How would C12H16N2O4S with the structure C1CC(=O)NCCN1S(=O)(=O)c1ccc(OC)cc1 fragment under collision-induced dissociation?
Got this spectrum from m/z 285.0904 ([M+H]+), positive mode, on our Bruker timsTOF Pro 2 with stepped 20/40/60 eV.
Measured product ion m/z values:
dominant, over 30%: m/z 77.040,92.027,97.077,107.050,171.012,243.080,285.092
intermediate, 5 to 30%: m/z 98.061,123.045,135.056,155.017,214.054,225.070,231.081
minor, up to 5%: m/z 95.050,135.023
